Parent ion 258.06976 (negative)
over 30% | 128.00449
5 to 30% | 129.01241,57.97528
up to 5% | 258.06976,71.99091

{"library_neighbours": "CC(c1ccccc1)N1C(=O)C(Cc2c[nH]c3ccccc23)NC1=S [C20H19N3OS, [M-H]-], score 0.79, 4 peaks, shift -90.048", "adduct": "[M-H]-", "neutral_mass": "259.0779", "candidate_formulas": "C10H11F2N3O3 (+0.7 ppm), C11H15FNO3P (-1.2 ppm), C13H13N3OS (-3.5 ppm); 11 CHNOPSFCl formulas within 5 ppm", "formula": "C13H13N3OS", "precursor_ion": "C13H12N3OS-", "groups": "lactam, benzene ring, indole", "smiles": "C1(=O)C(Cc2c[nH]c3ccccc23)NC(=S)N1C", "name": "Necrostatin-1", "instrument": "Orbitrap ID-X", "collision_energy": "30% (normalized)"}
